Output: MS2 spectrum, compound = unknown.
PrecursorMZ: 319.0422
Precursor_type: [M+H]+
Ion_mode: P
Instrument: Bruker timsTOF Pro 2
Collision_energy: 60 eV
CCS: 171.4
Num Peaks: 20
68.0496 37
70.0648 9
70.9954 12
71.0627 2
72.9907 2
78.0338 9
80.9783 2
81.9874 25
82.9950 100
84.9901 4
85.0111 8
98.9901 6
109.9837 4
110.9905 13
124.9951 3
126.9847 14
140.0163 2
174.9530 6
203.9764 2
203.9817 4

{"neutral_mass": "318.0344", "precursor_ion": "C11H15N2O5S2+", "fragments": "82.9950 C4H3S+; 81.9874 C4H2S+; 68.0496 C4H6N+", "diagnostic_ions": "70.0648 = pyrrolinium (proline/pyrrolidine immonium)", "formula": "C11H14N2O5S2", "rdbe": "6", "groups": "carboxylic acid; amide; sulfonamide; pyrrolidine; thiophene", "name": "(2R)-1-[4-(methylsulfamoyl)thiophene-2-carbonyl]pyrrolidine-2-carboxylic acid", "smiles": "CNS(=O)(=O)c1csc(C(=O)N2CCCC2C(=O)O)c1"}
